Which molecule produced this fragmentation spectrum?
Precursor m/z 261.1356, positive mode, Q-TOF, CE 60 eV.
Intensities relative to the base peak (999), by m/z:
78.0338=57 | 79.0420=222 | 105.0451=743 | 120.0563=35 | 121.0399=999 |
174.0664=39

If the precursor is [M+H]+, then M = 261.1356 - 1.0073 = 260.1283 Da.
With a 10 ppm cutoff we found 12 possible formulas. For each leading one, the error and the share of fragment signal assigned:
C10H17FN4O3 -0.6 ppm, 15%
C11H21N2O3P -2.5 ppm, 17%
C12H21ClN2O2 -3.2 ppm, 14%
C13H16N4O2 +3.8 ppm, 100%
C8H17ClN8 +7.1 ppm, 63%
Fragment-based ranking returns C13H16N4O2; error = +3.8 ppm, RDBE = 8.
Interpretation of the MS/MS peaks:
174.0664 C9H8N3O+, loss of C4H9NO
120.0563 C6H6N3+, loss of C7H11NO2
79.0420 C5H5N+, loss of C8H12N3O2
78.0338 C5H4N+, loss of C8H13N3O2
Fragment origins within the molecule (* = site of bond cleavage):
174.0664 *CCc1nc(-c2ccncc2)no1
79.0420 *c1ccncc1
78.0338 *c1ccncc1
Our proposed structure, CC(C)NC(=O)CCc1nc(-c2ccncc2)no1, matches the formula C13H16N4O2.
